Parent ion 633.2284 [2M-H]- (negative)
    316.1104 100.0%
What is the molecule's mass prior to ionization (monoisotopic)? 317.1176
What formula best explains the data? C16H16FN3O3
Interpreted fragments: 316.1104 C16H15FN3O3-
Instrument: Bruker timsTOF Pro 2
CE: 20 eV
Collision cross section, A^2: 238.7
